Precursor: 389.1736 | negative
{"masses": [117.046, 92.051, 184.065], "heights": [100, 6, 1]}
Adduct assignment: [M-H]-
Monoisotopic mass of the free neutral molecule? 390.1804
Candidate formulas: C21H22N6O2 (+1.2 ppm), C13H26N8O4S (+2.8 ppm), C19H27N4O3P (-3.1 ppm), C20H32ClFO2S (+3.4 ppm); 102 CHNOPSFCl formulas within 10 ppm
Formula: C21H22N6O2
Predicted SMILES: O=C(NCc1nnnn1-c1ccccc1)C1CCC(=O)N1Cc1ccc(C)cc1
Which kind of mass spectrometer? Bruker timsTOF Pro 2
Collision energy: 60 eV
CCS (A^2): 194.6
